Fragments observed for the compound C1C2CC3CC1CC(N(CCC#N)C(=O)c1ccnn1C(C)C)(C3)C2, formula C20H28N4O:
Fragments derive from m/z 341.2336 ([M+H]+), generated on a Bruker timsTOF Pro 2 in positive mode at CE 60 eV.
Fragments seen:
ProductMz	relative abundance
77.039	0.13
79.055	0.23
81.071	0.08
91.055	0.11
93.070	0.39
95.024	0.08
107.086	0.29
135.117	1.00
